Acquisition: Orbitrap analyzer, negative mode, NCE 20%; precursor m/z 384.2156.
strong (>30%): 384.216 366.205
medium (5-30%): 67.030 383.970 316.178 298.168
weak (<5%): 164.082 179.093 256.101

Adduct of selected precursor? [M-H]-. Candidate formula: C19H27N7O2. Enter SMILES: CN(C)c1cc(N2CC(O)CC2CNC(=O)C2CC(n3ccnc3)C2)ncn1.
